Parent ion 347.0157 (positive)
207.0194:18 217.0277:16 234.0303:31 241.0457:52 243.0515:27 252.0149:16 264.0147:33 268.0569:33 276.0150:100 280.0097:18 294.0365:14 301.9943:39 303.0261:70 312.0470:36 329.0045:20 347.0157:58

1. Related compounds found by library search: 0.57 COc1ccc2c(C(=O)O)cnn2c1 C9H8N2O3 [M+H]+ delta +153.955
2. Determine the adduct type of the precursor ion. [M+H]+
3. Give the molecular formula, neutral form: C12H6ClF3N4O3
4. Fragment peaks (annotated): 329.0045 C12H5ClF3N4O2+, 312.0470 C12H7F3N4O3+, 303.0261 C11H7ClF3N4O+, 268.0569 C11H7F3N4O+, 243.0515 C11H7N4O3+
5. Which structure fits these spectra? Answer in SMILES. O(c1cc2nc(-n3cc(C(=O)O)cn3)[nH]c2cc1Cl)C(F)(F)F
6. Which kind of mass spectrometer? Orbitrap ID-X
7. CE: 45% (normalized)
